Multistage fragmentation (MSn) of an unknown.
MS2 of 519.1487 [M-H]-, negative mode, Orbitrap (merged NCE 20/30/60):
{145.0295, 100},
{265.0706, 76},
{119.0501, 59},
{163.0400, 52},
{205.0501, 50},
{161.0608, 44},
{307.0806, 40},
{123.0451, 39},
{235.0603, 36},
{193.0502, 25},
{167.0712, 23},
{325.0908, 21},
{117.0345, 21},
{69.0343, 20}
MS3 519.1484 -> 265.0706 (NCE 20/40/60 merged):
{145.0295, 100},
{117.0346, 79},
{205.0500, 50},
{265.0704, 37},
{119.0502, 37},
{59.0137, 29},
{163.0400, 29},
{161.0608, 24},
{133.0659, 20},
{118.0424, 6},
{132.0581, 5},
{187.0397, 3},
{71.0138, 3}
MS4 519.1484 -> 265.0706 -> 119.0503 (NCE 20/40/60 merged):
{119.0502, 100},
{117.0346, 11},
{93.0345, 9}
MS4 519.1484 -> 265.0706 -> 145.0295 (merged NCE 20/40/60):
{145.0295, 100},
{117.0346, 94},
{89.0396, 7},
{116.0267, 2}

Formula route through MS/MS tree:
C25H27O12- -(C12H14O6)-> C13H13O6- -(C5H6O5)-> C8H7O-
C25H27O12- -(C12H14O6)-> C13H13O6- -(C4H8O4)-> C9H5O2-
Question: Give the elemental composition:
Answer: C25H28O12
Question: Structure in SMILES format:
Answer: C=C1C(O)CC2C(C(=O)O)=COC(OC3OC(COC(=O)C=Cc4ccc(O)cc4)C(O)C(O)C3O)C12
